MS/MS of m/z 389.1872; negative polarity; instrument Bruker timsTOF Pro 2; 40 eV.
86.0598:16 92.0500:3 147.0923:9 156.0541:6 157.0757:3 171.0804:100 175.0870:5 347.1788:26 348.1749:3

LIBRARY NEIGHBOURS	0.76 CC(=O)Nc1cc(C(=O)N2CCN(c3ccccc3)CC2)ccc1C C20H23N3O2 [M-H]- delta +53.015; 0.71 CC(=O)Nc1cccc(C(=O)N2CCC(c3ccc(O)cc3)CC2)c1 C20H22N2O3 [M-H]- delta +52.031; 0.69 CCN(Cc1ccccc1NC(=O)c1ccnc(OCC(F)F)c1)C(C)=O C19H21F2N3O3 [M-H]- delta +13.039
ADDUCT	[M-H]-
CANDIDATE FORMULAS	C24H26N2O3 (+0.3 ppm), C18H31ClN2O5 (+6.0 ppm), C13H26N8O6 (-7.8 ppm), C20H30N4S2 (+8.4 ppm); 85 CHNOPSFCl formulas within 10 ppm
FORMULA	C24H26N2O3
FRAGMENTS	347.1788 C22H23N2O2-; 175.0870 C10H11N2O-; 171.0804 C12H11O-; 147.0923 C9H11N2-; 86.0598 C4H8NO-
SMILES	CCN(Cc1ccccc1NC(=O)c1ccc(-c2ccc(CC)cc2)o1)C(C)=O
NAME	N-{2-[(N-ethylacetamido)methyl]phenyl}-5-(4-ethylphenyl)furan-2-carboxamide
